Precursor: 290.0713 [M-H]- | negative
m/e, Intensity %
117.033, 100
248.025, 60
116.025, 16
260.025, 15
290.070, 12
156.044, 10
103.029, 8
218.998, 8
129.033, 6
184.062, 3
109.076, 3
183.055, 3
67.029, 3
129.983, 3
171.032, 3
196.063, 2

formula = C12H13N5O2S
precursor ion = C12H12N5O2S-
rdbe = 9
groups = nitrile, sulfonamide, pyridine, pyrazole
smiles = CC(C)n1cc(S(=O)(=O)Nc2ccnc(C#N)c2)cn1
instrument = Bruker timsTOF Pro 2
collision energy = 40 eV
ccs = 175.3
